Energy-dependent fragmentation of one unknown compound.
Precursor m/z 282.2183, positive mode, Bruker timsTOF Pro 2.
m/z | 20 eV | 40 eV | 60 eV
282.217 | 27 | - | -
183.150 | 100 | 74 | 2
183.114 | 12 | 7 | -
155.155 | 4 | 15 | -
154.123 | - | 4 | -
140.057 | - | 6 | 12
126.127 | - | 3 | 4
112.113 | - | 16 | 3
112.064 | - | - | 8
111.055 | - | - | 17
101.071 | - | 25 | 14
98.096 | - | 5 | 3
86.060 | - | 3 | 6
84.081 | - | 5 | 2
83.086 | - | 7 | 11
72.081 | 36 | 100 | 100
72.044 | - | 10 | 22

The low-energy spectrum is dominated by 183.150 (C10H19N2O+), the high-energy spectrum by 72.081 (C4H10N+).
Q: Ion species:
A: [M+H]+
Q: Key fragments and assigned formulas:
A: 183.150 C10H19N2O+; 183.114 C9H15N2O2+; 155.155 C9H19N2+; 140.057 C6H8N2O2+; 112.113 C7H14N+; 111.055 C5H7N2O+; 101.071 C4H9N2O+; 83.086 C6H11+
Q: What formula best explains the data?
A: C15H27N3O2
Q: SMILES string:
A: CC(C)C(N)C(=O)N1CCN(CC2CCCC2)C(=O)C1
